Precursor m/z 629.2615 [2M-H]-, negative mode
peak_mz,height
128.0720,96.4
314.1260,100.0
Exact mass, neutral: 315.1331
What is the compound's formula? C15H17N5O3
Major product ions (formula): 314.1260 C15H16N5O3-, 128.0720 C6H10NO2-
Structure, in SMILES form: O=C(O)C1CCCN(C(=O)Nc2cnn(-c3ccncc3)c2)C1
Instrument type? Bruker timsTOF Pro 2
Collision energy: 20/40/60 eV combined
CCS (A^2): 248.8
